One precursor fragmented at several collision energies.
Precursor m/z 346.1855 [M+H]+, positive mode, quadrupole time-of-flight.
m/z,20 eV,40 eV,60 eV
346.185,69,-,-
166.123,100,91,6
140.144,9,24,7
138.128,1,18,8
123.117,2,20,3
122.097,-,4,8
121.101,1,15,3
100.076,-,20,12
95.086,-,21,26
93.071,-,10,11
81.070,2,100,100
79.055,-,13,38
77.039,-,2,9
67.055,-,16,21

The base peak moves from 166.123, C10H16NO+, at the lowest energy to 81.070, C6H9+, at the highest.
FORMULA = C15H22F3N5O
SMILES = CC(NC(=O)N1CCC(C2CCCC2)C1)c1nnc(C(F)(F)F)[nH]1
